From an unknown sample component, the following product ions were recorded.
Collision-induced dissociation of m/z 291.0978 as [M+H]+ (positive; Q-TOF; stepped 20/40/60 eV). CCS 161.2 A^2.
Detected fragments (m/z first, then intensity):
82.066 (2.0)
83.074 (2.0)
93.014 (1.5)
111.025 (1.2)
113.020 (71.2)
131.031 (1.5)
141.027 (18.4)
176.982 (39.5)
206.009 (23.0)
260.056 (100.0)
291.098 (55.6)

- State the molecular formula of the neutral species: C12H16F2N2O2S
- What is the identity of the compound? 1-(3,4-difluorobenzenesulfonyl)-N-methylpiperidin-3-amine
- Resolved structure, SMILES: CNC1CCCN(S(=O)(=O)c2ccc(F)c(F)c2)C1
